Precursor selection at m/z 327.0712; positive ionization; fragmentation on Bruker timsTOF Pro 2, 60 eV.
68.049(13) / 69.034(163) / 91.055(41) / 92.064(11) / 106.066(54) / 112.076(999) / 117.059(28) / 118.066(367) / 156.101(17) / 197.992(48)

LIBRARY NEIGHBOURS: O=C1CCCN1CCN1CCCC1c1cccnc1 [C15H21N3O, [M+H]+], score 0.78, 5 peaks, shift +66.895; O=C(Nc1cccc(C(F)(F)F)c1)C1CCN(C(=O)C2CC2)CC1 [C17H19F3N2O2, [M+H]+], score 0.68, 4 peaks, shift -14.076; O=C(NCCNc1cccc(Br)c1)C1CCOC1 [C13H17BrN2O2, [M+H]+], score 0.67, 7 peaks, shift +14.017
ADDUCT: [M+H]+
FORMULA: C14H19BrN2O2
GROUPS: amide; aniline nitrogen; benzene ring; aryl bromide
SMILES: CC1OCCC1C(=O)NCCNc1cccc(Br)c1
